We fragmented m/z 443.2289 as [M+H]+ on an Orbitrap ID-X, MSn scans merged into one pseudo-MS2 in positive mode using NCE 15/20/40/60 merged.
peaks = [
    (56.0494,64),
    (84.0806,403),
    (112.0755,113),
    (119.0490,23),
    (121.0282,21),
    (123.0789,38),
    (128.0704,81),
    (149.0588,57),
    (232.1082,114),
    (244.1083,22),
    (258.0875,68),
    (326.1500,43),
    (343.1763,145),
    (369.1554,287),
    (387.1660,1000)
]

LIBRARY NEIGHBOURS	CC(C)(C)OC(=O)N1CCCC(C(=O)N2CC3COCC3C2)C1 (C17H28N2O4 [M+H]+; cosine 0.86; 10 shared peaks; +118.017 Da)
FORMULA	C23H30N4O5
NEUTRAL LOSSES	C4H8 (butene) to 387.1660, C5H8O2 (a Boc group, as isobutene + CO2) to 343.1763
SMILES	CC(C)(C)OC(=O)N1CCCC(C(=O)Nc2cnn(CC3COc4ccccc4O3)c2)C1
